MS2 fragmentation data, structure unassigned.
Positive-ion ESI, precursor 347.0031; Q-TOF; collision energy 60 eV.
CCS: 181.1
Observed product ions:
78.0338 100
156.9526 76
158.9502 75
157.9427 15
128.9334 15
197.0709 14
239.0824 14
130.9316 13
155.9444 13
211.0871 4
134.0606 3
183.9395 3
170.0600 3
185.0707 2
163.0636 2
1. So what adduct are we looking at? [M+H]+
2. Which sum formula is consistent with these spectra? C15H11BrN2O3
3. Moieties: ester, lactam, benzene ring, pyridine, aryl bromide
4. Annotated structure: O=C1CCc2ccc(OC(=O)c3ccncc3Br)cc2N1
